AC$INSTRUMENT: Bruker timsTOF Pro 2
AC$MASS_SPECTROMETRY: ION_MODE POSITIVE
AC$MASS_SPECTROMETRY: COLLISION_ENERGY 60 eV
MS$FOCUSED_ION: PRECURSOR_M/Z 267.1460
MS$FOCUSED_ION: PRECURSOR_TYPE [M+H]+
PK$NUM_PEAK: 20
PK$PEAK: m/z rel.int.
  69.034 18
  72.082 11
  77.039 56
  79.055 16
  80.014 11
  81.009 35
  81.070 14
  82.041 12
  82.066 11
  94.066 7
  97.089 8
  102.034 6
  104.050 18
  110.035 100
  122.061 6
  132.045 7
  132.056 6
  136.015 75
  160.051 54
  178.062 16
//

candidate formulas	C12H18N4O3 (+3.1 ppm), C7H19ClN8O (+6.3 ppm), C12H18F4N2 (-7.1 ppm); 12 CHNOPSFCl formulas within 10 ppm
formula	C12H18N4O3
precursor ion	C12H19N4O3+
fragments	160.051 C8H6N3O+; 136.015 C5H2N3O2+; 110.035 C4H4N3O+; 81.009 C3HN2O+; 77.039 C6H5+
smiles	CCC1C(C(=O)Nc2cc(C(=O)O)[nH]n2)CCN1C
name	rac-3-[(2R,3S)-2-ethyl-1-methylpyrrolidine-3-amido]-1H-pyrazole-5-carboxylic acid
